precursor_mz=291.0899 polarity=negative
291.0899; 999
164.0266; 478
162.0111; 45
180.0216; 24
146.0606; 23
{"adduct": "[M-H]-", "neutral_mass": "292.0979", "candidate_formulas": "C12H21Cl2F3 (-0.2 ppm), C9H18F2O8 (+0.7 ppm), C15H17ClN2O2 (-2.3 ppm), C12H20O6S (-3.0 ppm), C12H17FO7 (+4.6 ppm); 21 CHNOPSFCl formulas within 5 ppm", "formula": "C15H17ClN2O2", "fragments": "164.0266 C9H7ClN-, 162.0111 C9H5ClN-", "smiles": "O=C(Cc1c[nH]c2cc(Cl)ccc12)NCC1CCOC1", "name": "2-(6-chloro-1H-indol-3-yl)-N-[(oxolan-3-yl)methyl]acetamide", "instrument": "Orbitrap ID-X", "collision_energy": "stepped or merged NCE 20/45/60"}
